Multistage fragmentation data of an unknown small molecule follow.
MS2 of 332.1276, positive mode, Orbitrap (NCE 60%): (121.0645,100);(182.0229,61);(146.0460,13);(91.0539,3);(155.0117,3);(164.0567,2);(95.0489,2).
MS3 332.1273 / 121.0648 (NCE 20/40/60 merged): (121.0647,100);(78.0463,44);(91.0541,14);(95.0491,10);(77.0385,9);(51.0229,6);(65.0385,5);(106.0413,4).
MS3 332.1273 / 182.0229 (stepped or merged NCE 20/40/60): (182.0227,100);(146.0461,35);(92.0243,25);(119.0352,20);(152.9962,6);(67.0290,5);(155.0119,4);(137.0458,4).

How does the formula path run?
C16H19ClN5O+, minus C8H10ClN5 gives C8H9O+
C16H19ClN5O+, minus C10H14O gives C6H5ClN5+
{"adduct": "[M+H]+", "formula": "C16H18ClN5O", "smiles": "COc1ccc(CNc2nc(Cl)nc3c2ncn3C(C)C)cc1"}
